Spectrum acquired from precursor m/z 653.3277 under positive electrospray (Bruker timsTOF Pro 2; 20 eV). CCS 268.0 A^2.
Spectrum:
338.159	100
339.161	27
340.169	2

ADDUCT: [2M+Na]+
NEUTRAL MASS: 315.1695
FORMULA: C16H21N5O2
PRECURSOR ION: C32H42N10NaO4+
